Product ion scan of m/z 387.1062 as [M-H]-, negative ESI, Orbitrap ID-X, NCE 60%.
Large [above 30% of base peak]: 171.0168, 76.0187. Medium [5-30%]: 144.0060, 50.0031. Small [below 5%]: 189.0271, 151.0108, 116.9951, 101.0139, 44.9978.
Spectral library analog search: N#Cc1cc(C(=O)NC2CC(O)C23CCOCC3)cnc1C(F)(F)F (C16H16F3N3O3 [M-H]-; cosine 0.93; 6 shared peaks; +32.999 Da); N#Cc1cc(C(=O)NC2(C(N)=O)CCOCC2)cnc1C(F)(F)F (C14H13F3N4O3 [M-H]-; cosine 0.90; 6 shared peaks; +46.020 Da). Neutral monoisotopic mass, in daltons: 388.1147. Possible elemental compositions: C22H14F2N4O (-0.2 ppm), C16H28Cl2FO3P (-0.6 ppm), C19H15F3N4O2 (-3.2 ppm); 81 CHNOPSFCl formulas within 5 ppm. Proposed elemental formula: C19H15F3N4O2. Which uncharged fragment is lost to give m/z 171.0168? C12H12N2O2. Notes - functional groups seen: amide; lactam; nitrile; benzene ring; pyridine; trifluoromethyl. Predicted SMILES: N#Cc1cc(C(=O)Nc2cccc(CN3CCCC3=O)c2)cnc1C(F)(F)F.
